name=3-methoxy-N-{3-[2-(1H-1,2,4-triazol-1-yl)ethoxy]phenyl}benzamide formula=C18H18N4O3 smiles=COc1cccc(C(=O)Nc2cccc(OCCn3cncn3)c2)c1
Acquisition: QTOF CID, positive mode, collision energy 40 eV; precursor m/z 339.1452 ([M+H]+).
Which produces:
Faint, <5%: 321.1343 [C18H17N4O2+]
Moderate, 5-30%: 77.0389 [C6H5+] 92.0262 [C4H2N3+]
Intense, >30%: 107.0500 [C7H7O+] 135.0450 [C8H7O2+]
